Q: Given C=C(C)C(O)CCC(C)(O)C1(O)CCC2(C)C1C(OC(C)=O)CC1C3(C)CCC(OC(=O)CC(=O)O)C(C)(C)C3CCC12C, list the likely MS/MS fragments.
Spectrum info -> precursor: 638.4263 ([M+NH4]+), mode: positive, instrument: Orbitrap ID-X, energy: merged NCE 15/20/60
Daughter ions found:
large (>30%): [81.0696 [C6H9+] / 95.0853 [C7H11+] / 107.0852 [C8H11+] / 121.1010 [C9H13+] / 125.0957 [C8H13O+] / 421.3472 [C30H45O+] / 439.3577 [C30H47O2+] / 525.3581 [C33H49O5+]]
medium (5-30%): [93.0697 [C7H9+] / 105.0696 [C8H9+] / 109.1010 [C8H13+] / 119.0853 [C9H11+] / 133.1011 [C10H13+] / 135.1167 [C10H15+] / 145.1011 [C11H13+] / 147.1167 [C11H15+] / 159.1167 [C12H15+] / 191.1794 [C14H23+] / 283.2423 [C21H31+] / 543.3676 [C33H51O6+]]
